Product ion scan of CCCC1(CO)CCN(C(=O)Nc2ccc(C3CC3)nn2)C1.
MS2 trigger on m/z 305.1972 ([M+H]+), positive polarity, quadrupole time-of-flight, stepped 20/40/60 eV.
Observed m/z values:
strong (>30%): 144.139 [C8H18NO+] 162.067 [C8H8N3O+] 305.198 [C16H25N4O2+]
medium (5-30%): 109.101 [C8H13+] 126.128 [C8H16N+] 136.087 [C7H10N3+] 170.118 [C9H16NO2+]
Ion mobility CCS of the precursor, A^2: 181.1
